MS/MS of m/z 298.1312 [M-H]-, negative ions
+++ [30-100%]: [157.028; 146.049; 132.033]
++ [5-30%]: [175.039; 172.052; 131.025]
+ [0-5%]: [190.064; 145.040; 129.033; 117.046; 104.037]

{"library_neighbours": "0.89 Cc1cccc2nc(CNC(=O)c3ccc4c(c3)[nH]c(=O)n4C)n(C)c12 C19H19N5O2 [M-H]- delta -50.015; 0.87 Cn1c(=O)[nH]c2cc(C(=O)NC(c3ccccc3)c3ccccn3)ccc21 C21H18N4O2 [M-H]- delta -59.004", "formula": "C15H17N5O2", "fragments": "175.039 C8H5N3O2-; 172.052 C9H6N3O-; 131.025 C7H3N2O-", "smiles": "Cc1c(CNC(=O)c2ccc3c(c2)[nH]c(=O)n3C)cnn1C", "name": "N-[(1,5-dimethyl-1H-pyrazol-4-yl)methyl]-1-methyl-2-oxo-2,3-dihydro-1H-1,3-benzodiazole-5-carboxamide", "instrument": "Bruker timsTOF Pro 2", "collision_energy": "60 eV", "ccs": "181.3"}
